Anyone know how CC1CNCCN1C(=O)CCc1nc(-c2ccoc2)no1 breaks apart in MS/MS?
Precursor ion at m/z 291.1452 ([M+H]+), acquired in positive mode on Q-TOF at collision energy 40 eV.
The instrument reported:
[82.029,13] | [84.081,49] | [98.061,67] | [99.092,62] | [101.108,88] | [107.061,32] | [109.040,28] | [120.045,34] | [126.056,100] | [127.087,25] | [135.056,59] | [138.092,33] | [140.072,16] | [155.119,80] | [163.051,32] | [183.114,63]
